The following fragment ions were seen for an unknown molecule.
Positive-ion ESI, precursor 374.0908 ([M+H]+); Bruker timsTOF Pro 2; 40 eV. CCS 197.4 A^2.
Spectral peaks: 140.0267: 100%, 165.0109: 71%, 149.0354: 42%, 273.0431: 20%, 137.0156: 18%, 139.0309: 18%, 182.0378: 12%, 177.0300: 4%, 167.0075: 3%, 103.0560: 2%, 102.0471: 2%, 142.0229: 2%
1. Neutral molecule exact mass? 373.0829
2. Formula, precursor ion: C18H17ClN3O4+
3. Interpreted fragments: 165.0109 C9H6ClO+, 149.0354 C7H5N2O2+, 140.0267 C7H7ClN+, 139.0309 C8H8Cl+, 137.0156 C8H6Cl+
4. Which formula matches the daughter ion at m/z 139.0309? C8H8Cl+
5. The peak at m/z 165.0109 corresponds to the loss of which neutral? C9H11N3O3
6. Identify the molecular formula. C18H16ClN3O4
7. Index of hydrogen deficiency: 12
8. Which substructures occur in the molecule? amide; benzene ring; aryl chloride
9. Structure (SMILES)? CC(=O)NC(CC(=O)Nc1ccc2oc(=O)[nH]c2c1)c1ccc(Cl)cc1
